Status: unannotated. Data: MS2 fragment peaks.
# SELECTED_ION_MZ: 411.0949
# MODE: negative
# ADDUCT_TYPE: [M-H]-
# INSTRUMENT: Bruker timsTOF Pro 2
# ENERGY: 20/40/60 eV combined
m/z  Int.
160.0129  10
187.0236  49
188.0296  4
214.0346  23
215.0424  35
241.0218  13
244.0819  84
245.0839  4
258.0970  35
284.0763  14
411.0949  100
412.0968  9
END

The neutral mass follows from [M-H]- as 411.0949 + 1.0073 = 412.1022 Da.
Of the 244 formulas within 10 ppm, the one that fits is C17H16ClF3N6O (-1.1 ppm, RDBE 11).
Top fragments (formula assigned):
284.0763 C11H9F3N5O-, loss of C6H6ClN
258.0970 C10H11F3N5-, loss of C7H4ClNO
244.0819 C9H9F3N5-, loss of C8H6ClNO
214.0346 C7H3F3N5-, loss of C10H12ClNO
187.0236 C6H2F3N4-, loss of C11H13ClN2O
Putative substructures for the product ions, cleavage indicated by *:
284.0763 *C(=O)CN(CCC)c1cc(C(F)(F)F)nc2ncnn12
258.0970 *CN(CCC)c1cc(C(F)(F)F)nc2ncnn12
244.0819 *N(CCC)c1cc(C(F)(F)F)nc2ncnn12
187.0236 *c1cc(C(F)(F)F)nc2ncnn12
Pretty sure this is CCCN(CC(=O)Nc1ccc(Cl)cc1)c1cc(C(F)(F)F)nc2ncnn12 - formula checks out as C17H16ClF3N6O.
